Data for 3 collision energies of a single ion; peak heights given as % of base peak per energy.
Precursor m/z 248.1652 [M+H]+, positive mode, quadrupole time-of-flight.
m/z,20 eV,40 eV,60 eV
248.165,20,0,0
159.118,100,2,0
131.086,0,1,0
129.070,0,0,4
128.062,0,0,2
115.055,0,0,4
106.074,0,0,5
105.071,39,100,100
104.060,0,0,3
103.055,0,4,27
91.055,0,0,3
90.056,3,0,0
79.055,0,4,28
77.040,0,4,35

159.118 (C12H15+) dominates at low energy and 105.071 (C8H9+) at high energy.
fragments	159.118 C12H15+; 105.071 C8H9+; 103.055 C8H7+; 79.055 C6H7+; 77.040 C6H5+
formula	C15H21NO2
smiles	Cc1ccc(C2CCCC2N(C)CC(=O)O)cc1
name	2-{methyl[2-(4-methylphenyl)cyclopentyl]amino}acetic acid
